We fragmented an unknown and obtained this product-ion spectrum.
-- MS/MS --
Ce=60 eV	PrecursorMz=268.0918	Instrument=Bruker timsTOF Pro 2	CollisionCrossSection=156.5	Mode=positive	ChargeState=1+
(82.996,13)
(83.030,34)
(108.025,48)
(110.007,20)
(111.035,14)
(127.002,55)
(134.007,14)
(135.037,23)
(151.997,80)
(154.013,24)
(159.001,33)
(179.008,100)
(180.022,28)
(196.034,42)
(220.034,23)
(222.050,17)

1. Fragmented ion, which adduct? [M+H]+
2. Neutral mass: 267.0842
3. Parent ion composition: C12H15FN3OS+
4. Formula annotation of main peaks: 222.050 C10H9FN3S+; 220.034 C10H7FN3S+; 196.034 C8H7FN3S+; 179.008 C8H4FN2S+; 159.001 C8H3N2S+
5. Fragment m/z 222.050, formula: C10H9FN3S+
6. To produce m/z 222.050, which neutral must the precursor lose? C2H6O
7. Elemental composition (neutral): C12H14FN3OS
8. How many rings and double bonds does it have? 7
9. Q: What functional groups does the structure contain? alcohol; aniline nitrogen; thiophene; pyrimidine; aryl fluoride
10. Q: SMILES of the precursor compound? N(CC)(CCO)c1ncc(F)c(-c2ccsc2)n1
